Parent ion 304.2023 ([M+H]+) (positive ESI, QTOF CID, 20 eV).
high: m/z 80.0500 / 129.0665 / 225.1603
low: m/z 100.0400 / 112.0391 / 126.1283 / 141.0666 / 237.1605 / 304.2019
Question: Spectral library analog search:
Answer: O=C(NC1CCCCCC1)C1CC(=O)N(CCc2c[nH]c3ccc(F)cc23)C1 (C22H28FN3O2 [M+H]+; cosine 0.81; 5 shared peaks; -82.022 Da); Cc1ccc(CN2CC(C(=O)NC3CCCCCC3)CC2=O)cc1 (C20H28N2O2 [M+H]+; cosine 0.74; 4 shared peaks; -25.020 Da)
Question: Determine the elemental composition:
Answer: C17H25N3O2
Question: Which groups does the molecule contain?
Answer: amide; lactam
Question: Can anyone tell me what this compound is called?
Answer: 1-cycloheptyl-5-oxo-N-[(1H-pyrrol-2-yl)methyl]pyrrolidine-3-carboxamide
Question: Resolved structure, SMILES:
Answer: O=C(NCc1ccc[nH]1)C1CC(=O)N(C2CCCCCC2)C1
